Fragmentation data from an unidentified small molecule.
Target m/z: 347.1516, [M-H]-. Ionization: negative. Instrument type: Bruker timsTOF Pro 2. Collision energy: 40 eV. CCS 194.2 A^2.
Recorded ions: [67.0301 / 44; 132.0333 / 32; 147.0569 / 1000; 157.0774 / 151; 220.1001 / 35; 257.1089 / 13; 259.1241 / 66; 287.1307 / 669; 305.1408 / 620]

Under [M-H]-, neutral M equals 347.1516 + 1.0073 = 348.1589 Da.
Candidates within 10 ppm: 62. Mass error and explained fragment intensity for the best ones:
C11H22FN8O2P +0.4 ppm, 100%
C20H20N4O2 +0.7 ppm, 100%
C10H18F2N10O2 +1.9 ppm, 100%
C17H21FN4O3 -2.6 ppm, 100%
C13H17FN10O +5.2 ppm, 100%
Tie-break: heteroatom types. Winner C20H20N4O2 (+0.7 ppm, RDBE 13); runner-up C10H18F2N10O2 needs more element kinds.
Fragment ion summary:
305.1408 C18H17N4O-, loss of ketene (C2H2O)
287.1307 C18H15N4-, loss of C2H4O2
220.1001 C15H12N2-, loss of C5H7N2O2
157.0774 C10H9N2-, loss of C10H10N2O2
147.0569 C8H7N2O-, loss of C12H12N2O
67.0301 C3H3N2-, loss of C17H16N2O2
Each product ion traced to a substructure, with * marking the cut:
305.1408 *Nc1ccc(C)cc1NC(=O)c1ccc(Cn2cccn2)cc1
157.0774 *c1ccc(Cn2cccn2)cc1
67.0301 *n1cccn1
Everything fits N-(2-acetamido-5-methylphenyl)-4-[(1H-pyrazol-1-yl)methyl]benzamide, C20H20N4O2, SMILES CC(=O)Nc1ccc(C)cc1NC(=O)c1ccc(Cn2cccn2)cc1.
